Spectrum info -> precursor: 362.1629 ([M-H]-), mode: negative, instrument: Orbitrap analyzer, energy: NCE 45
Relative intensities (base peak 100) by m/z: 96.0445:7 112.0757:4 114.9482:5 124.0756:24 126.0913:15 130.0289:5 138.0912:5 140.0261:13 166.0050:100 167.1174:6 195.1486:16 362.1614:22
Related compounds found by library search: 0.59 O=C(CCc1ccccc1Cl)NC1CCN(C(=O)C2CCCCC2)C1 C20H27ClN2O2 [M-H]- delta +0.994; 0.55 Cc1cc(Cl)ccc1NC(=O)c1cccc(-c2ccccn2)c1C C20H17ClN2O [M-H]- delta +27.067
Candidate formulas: C19H26ClN3O2 (-3.2 ppm), C17H25ClF3N3 (+3.5 ppm), C10H28ClFN7O2P (-3.5 ppm), C11H28Cl2FN7O (-4.0 ppm), C15H22ClN9 (+4.1 ppm); 28 CHNOPSFCl formulas within 5 ppm
Formula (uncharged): C19H26ClN3O2
Which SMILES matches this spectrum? Cc1ccc(Cl)cc1NC(=O)N1CCC(CC(=O)N2CCCC2)CC1
Can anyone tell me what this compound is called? N-(5-CHLORO-2-METHYLPHENYL)-4-[2-OXO-2-(PYRROLIDIN-1-YL)ETHYL]PIPERIDINE-1-CARBOXAMIDE
